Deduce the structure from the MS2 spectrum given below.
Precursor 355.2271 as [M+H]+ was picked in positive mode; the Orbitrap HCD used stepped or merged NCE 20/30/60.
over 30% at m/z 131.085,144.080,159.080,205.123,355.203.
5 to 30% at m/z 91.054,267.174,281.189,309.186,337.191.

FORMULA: C23H30O3
SMILES: CCOC(=O)C=C(C)C=CC=C(C)C=Cc1c(C)cc(OC)c(C)c1C
NAME: etretinate
